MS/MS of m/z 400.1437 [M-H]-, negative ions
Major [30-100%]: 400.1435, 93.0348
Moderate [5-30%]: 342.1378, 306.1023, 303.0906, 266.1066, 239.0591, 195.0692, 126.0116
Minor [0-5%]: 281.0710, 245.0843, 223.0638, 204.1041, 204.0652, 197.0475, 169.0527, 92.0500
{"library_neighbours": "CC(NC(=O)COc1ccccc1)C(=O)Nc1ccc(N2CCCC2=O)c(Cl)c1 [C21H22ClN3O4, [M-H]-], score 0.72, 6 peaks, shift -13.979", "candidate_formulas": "C21H24ClN3O3 (+0.9 ppm), C15H26ClF2N3O5 (-4.8 ppm), C21H24ClF4N (-5.9 ppm), C16H26F3NO5S (+6.5 ppm), C19H23F4N3S (-9.7 ppm); 121 CHNOPSFCl formulas within 10 ppm", "formula": "C21H24ClN3O3", "fragments": "342.1378 C19H21ClN3O-, 306.1023 C15H17ClN3O2-, 266.1066 C13H17ClN3O-, 195.0692 C10H12ClN2-, 93.0348 C6H5O-", "smiles": "CC(NC(=O)COc1ccccc1)C(=O)N1CCN(c2cccc(Cl)c2)CC1", "instrument": "Bruker timsTOF Pro 2", "collision_energy": "20/40/60 eV combined", "ccs": "195.4"}
